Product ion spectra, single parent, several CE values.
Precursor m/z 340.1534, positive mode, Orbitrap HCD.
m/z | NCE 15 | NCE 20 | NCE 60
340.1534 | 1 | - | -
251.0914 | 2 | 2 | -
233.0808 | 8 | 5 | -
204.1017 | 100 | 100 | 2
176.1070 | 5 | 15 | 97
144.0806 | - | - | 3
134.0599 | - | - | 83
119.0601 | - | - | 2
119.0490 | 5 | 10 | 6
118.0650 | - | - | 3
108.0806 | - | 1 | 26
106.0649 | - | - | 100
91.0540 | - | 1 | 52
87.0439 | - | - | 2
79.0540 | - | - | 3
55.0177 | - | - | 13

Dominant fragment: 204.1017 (C12H14NO2+) at low energy, 106.0649 (C7H8N+) at high energy.
Which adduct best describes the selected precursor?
[M+H]+
Formula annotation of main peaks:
204.1017 C12H14NO2+; 176.1070 C11H14NO+; 134.0599 C8H8NO+; 119.0490 C8H7O+; 108.0806 C7H10N+; 106.0649 C7H8N+; 91.0540 C7H7+; 55.0177 C3H3O+
Proposed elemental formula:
C20H21NO4
Canonical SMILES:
Cc1ccc(NC(=O)CCCC(=O)OCC(=O)c2ccccc2)cc1
